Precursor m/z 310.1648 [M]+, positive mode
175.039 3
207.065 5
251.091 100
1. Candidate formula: C16H24NO5+
2. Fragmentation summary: 251.091 C13H15O5+, 207.065 C11H11O4+
3. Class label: Hydroxycinnamic acids and derivatives
4. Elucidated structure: COc1cc(C=CC(=O)OCC[N+](C)(C)C)cc(OC)c1O
5. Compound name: sinapine iodide
6. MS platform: Orbitrap ID-X
7. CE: NCE 30
